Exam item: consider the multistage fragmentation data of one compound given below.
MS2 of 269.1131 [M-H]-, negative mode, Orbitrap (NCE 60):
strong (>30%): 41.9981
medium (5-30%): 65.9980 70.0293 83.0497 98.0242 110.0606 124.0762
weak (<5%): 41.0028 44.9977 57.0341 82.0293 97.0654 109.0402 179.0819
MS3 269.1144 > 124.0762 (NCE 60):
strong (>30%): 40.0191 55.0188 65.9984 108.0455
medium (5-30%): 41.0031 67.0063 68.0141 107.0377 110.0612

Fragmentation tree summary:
C12H17N2O5- -(C5H7NO4)-> C7H10NO-
FORMULA	C12H18N2O5
SMILES	Cc1noc(C(C)C)c1C(=O)NCC(C)(O)C(=O)O
